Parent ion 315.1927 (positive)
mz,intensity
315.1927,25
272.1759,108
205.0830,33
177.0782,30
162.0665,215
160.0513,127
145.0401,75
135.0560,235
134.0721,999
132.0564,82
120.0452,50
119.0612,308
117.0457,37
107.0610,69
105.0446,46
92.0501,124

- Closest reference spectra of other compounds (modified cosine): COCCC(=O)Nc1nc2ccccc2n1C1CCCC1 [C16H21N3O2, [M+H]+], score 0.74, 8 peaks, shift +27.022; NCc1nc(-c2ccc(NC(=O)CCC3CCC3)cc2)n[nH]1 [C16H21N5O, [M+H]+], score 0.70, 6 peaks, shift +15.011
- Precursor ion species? [M+H]+
- Formulas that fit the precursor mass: C16H22N6O (-0.3 ppm), C16H30N2S2 (+1.2 ppm), C21H24F2 (+2.6 ppm), C13H28F2N2O2S (+4.7 ppm), C15H29ClF2O2 (+9.6 ppm); 23 CHNOPSFCl formulas within 10 ppm
- Proposed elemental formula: C16H22N6O
- Which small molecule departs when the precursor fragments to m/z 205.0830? C8H14
- Give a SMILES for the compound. CC1CC(C)CC(NC(=O)c2cccc(-n3nnnc3N)c2)C1
- Instrument: Bruker timsTOF Pro 2
- Collision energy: 40 eV
- Collision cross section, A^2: 193.4
